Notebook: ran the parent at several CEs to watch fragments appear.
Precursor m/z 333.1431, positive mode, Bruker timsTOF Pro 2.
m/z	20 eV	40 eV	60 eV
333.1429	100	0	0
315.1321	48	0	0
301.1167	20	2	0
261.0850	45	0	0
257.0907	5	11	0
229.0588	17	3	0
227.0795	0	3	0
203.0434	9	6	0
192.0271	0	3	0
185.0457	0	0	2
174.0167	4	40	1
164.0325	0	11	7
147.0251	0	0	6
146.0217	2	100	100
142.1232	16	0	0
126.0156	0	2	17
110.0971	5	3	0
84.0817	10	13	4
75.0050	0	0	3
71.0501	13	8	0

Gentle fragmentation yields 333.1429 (C15H20F3N2O3+) as the main ion, while stronger fragmentation makes 146.0217 (C6H3F3N+) the main ion.
Q: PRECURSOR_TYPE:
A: [M+H]+
Q: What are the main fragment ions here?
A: 315.1321 C15H18F3N2O2+, 301.1167 C14H16F3N2O2+, 261.0850 C11H12F3N2O2+, 257.0907 C12H12F3N2O+, 229.0588 C10H8F3N2O+, 174.0167 C7H3F3NO+, 146.0217 C6H3F3N+, 142.1232 C8H16NO+
Q: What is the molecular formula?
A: C15H19F3N2O3
Q: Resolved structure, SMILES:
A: O=C(c1ccc(C(F)(F)F)cn1)N1CC(COC)OC(C)(C)C1
Q: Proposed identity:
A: 6-(methoxymethyl)-2,2-dimethyl-4-[5-(trifluoromethyl)pyridine-2-carbonyl]morpholine
